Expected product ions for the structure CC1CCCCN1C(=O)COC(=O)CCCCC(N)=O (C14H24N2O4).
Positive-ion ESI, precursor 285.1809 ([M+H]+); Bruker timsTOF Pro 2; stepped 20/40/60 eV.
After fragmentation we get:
strong (>30%): 100.0762 111.0446 128.0712 158.1183
medium (5-30%): 82.0661 83.0499 98.0971 110.0606 268.1549 285.1818
weak (<5%): 88.0404 100.1125 140.1074 250.1447
